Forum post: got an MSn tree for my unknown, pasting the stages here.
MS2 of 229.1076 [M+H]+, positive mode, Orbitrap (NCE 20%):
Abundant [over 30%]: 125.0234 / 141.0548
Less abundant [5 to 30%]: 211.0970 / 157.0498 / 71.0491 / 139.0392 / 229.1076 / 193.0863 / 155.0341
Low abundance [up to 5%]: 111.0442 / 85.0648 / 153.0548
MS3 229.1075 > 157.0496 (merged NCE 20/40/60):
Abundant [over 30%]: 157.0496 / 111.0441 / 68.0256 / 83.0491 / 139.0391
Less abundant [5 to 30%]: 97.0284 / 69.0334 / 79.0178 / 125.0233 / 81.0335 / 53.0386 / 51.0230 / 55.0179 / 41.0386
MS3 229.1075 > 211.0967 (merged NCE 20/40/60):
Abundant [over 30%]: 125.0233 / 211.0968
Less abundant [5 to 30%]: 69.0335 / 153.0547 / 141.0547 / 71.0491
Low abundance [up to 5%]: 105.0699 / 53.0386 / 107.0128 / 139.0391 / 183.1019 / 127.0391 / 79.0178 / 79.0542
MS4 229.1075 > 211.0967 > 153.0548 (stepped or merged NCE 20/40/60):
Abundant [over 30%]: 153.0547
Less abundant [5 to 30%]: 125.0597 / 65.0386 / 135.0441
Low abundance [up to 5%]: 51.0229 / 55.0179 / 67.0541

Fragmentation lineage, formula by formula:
C11H17O5+ -(C4H8O)-> C7H9O4+
C11H17O5+ -(H2O)-> C11H15O4+ -(C3H6O)-> C8H9O3+
1. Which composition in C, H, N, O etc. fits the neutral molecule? C11H16O5
2. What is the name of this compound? (1'S,2'R)-LL-P880gamma
3. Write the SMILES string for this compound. CCCC(O)C(O)c1cc(OC)cc(=O)o1
